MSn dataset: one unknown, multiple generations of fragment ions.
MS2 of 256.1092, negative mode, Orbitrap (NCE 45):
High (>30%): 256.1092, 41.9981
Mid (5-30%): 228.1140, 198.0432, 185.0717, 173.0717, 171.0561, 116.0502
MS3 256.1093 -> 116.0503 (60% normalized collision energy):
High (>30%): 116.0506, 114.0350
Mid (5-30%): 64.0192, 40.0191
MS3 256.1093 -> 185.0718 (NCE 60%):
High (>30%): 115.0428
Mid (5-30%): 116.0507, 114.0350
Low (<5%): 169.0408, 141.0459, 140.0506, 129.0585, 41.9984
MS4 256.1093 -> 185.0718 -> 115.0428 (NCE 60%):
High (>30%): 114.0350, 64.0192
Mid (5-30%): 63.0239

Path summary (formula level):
C14H14N3O2- -(C6H8N2O2)-> C8H6N-
C14H14N3O2- -(C3H5NO)-> C11H9N2O- -(C3H4NO)-> C8H5N-
Adduct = [M-H]-
Formula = C14H15N3O2
Smiles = O=C1CN(C(=O)c2ccc3cc[nH]c3c2)CCCN1
